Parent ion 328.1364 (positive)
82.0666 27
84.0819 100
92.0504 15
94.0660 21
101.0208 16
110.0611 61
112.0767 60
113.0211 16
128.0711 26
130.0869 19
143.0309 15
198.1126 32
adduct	[M+H]+
neutral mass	327.1282
formula	C16H19F2NO4
fragments	198.1126 C10H16NO3+, 130.0869 C6H12NO2+, 128.0711 C6H10NO2+, 113.0211 C6H3F2+, 112.0767 C6H10NO+, 101.0208 C5H3F2+, 84.0819 C5H10N+, 82.0666 C5H8N+
smiles	O=C(O)C1CCN(C(=O)CCCOc2ccc(F)cc2F)CC1
instrument	Bruker timsTOF Pro 2
collision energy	60 eV
ccs	175.6
